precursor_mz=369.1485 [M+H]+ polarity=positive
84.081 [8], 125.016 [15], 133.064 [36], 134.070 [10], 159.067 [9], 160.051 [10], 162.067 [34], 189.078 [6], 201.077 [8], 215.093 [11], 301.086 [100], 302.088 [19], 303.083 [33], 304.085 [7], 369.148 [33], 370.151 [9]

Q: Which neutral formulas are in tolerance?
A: C20H21ClN4O (+2.3 ppm), C12H22ClF5N4O (+2.7 ppm), C9H23ClF2N6O5 (+7.0 ppm); 99 CHNOPSFCl formulas within 10 ppm
Q: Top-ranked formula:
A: C20H21ClN4O
Q: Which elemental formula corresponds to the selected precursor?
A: C20H22ClN4O+
Q: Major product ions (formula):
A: 301.086 C15H14ClN4O+; 215.093 C11H11N4O+; 201.077 C10H9N4O+; 162.067 C8H8N3O+; 160.051 C8H6N3O+; 159.067 C8H7N4+; 125.016 C7H6Cl+; 84.081 C5H10N+
Q: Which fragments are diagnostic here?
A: 125.016 = chlorobenzyl
Q: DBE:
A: 12
Q: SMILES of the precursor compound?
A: Cn1cnc2cc(C(=O)N(Cc3ccccc3Cl)C3CCCC3)cnc21
Q: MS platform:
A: Bruker timsTOF Pro 2
Q: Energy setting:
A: 40 eV
Q: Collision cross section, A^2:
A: 190.7
